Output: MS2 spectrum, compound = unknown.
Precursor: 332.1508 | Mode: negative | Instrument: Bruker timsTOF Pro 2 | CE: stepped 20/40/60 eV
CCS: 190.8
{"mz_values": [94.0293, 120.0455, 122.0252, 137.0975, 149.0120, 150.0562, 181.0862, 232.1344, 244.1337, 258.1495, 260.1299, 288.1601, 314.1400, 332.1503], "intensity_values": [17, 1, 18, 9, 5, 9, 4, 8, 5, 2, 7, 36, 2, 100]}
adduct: [M-H]-
fragments: 288.1601 C17H22NO3-, 150.0562 C8H8NO2-, 137.0975 C9H13O-, 122.0252 C6H4NO2-, 94.0293 C5H4NO-
formula: C18H23NO5
rdbe: 8
smiles: O=C(O)CC1(CC(=O)Nc2cccc3c2OCCO3)CCCCC1
